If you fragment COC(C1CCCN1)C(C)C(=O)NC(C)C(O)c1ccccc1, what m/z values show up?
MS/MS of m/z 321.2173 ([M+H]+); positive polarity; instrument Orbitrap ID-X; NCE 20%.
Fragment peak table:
strong (>30%): 134.096 152.107
medium (5-30%): 138.091 170.118
